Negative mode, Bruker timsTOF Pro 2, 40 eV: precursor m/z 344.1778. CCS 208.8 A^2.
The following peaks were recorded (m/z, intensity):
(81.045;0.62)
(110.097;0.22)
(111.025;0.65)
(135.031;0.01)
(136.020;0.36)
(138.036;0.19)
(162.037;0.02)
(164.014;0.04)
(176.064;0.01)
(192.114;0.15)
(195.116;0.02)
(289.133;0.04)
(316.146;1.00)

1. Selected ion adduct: [M-H]-
2. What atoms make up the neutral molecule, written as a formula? C19H24FN3O2
3. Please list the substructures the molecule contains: amide; benzene ring; pyrazole; aryl fluoride
4. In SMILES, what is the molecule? CCC(CC)n1nc(C)cc1C(=O)NC1CCOc2ccc(F)cc21
